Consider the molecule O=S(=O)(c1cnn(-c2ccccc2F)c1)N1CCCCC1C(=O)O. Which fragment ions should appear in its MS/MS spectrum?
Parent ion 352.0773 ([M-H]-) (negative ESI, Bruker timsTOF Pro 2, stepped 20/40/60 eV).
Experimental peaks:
moz = { 95.0310,110.0420,134.0413,141.0467,159.0366,161.0527,225.0147,272.1214,281.0784,352.0780 };
RelativeIntensity = { 0.14,0.15,0.08,0.40,0.12,1.00,0.55,0.03,0.03,0.71 };
annotation = ["C6H4F-","","","","C9H4FN2-","C9H6FN2-","C9H6FN2O2S-","","C13H14FN2O2S-","C15H15FN3O4S-"]
